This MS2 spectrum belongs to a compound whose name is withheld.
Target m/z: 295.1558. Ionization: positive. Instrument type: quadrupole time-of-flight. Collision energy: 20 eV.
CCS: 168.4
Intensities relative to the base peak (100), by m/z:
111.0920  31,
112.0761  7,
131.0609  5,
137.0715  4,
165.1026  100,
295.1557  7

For [M+H]+ the neutral molecule weighs 295.1558 - 1.0073 = 294.1485.
Q: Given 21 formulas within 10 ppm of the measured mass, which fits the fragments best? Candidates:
C17H18N4O +1.6 ppm, 100%
C14H19FN4O2 -2.3 ppm, 100%
C15H23N2O2P -4.0 ppm, 100%
C16H23ClN2O -4.6 ppm, 100%
Tie-break: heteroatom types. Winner C17H18N4O (+1.6 ppm, RDBE 11); runner-up C14H19FN4O2 needs more element kinds.
Annotated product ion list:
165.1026 C9H13N2O+, loss of C8H6N2
137.0715 C7H9N2O+, loss of C10H10N2
131.0609 C8H7N2+, loss of C9H12N2O
111.0920 C6H11N2+, loss of C11H8N2O
Conclusion: 2-[3-(3-cyclopentyl-1,2,4-oxadiazol-5-yl)azetidin-1-yl]benzonitrile, C17H18N4O, N#Cc1ccccc1N1CC(c2nc(C3CCCC3)no2)C1.
